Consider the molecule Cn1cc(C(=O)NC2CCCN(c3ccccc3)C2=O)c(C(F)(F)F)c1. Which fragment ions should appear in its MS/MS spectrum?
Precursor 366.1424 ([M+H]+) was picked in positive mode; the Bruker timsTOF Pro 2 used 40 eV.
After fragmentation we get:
m/z=176.033, intensity=100, ion=C7H5F3NO+ / m/z=146.097, intensity=9 / m/z=106.066, intensity=3 / m/z=174.093, intensity=3
